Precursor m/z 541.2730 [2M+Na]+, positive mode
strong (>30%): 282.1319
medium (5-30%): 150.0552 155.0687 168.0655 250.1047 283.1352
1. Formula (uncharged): C12H21NO5
2. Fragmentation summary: 282.1319 C12H21NNaO5+, 250.1047 C11H17NNaO4+, 155.0687 C6H12NaO3+
3. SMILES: COC(C)(C)CC(=O)N1CCOCC1CC(=O)O
4. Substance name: 2-[4-(3-methoxy-3-methylbutanoyl)morpholin-3-yl]acetic acid
5. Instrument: Bruker timsTOF Pro 2
6. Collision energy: 60 eV
7. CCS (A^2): 218.4
